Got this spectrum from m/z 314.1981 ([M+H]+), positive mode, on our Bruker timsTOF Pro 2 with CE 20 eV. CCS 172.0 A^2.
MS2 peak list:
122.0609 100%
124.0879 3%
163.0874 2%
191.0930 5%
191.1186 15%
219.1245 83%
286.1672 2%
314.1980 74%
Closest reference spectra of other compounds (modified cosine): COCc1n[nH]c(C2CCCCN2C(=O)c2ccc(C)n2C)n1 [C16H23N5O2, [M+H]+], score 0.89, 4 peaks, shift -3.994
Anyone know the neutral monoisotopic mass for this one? 313.1903
Anyone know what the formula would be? C17H23N5O
Product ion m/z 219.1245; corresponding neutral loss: C6H9N
Rings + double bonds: 9
Any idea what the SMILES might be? c1(CN(C)C2CCN(C(=O)c3ccc(C)n3C)C2)ncccn1
